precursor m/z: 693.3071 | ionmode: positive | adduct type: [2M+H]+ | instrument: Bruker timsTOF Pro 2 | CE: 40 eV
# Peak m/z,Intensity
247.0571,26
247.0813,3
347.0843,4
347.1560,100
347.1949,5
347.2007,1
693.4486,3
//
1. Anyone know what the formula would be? C19H20F2N2O2
